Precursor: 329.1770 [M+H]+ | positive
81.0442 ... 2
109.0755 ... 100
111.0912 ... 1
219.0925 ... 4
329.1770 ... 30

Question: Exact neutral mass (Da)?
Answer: 328.1699
Question: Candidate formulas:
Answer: C18H21FN4O (-0.7 ppm), C10H23ClF2N8 (-1.5 ppm), C15H27F3O2S (+4.1 ppm); 20 CHNOPSFCl formulas within 5 ppm
Question: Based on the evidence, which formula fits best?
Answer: C18H21FN4O
Question: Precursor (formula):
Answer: C18H22FN4O+
Question: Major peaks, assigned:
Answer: 219.0925 C12H12FN2O+; 109.0755 C6H9N2+
Question: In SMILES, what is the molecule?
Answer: CCn1nccc1CN1CCC(c2noc3cc(F)ccc23)CC1
Question: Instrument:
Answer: Orbitrap ID-X
Question: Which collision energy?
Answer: 20% (normalized)
